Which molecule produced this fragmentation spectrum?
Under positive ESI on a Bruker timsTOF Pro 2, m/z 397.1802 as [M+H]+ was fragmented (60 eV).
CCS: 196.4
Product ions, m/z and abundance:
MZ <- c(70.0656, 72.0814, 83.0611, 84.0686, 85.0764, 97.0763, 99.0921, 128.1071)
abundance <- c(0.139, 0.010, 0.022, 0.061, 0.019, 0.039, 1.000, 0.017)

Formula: C19H28N2O5S
Groups: carboxylic acid, tertiary amine, sulfonamide, benzene ring, piperazine
Smiles: CC(C)c1ccc(C(=O)O)cc1S(=O)(=O)N1CCN(CC2CCOC2)CC1
